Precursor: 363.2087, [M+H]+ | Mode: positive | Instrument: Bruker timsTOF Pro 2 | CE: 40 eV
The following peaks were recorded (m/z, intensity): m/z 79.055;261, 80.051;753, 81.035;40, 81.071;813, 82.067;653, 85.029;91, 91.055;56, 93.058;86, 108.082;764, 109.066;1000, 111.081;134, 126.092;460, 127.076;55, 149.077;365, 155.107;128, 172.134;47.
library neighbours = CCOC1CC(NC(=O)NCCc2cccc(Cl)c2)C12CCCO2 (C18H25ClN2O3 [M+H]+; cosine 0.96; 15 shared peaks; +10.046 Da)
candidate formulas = C15H31ClN6S (-1.4 ppm), C12H29ClF2N6O2 (+1.6 ppm), C20H27FN2O3 (+2.4 ppm), C18H26F4N2O (+9.1 ppm); 42 CHNOPSFCl formulas within 10 ppm
formula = C20H27FN2O3
fragments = 155.107 C9H15O2+, 149.077 C10H10F+, 126.092 C7H12NO+, 111.081 C7H11O+, 91.055 C7H7+, 85.029 C4H5O2+, 82.067 C5H8N+, 81.071 C6H9+
smiles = c1c(F)cccc1C1CC(NC(=O)NC2CC(OCC)C23CCCO3)C1
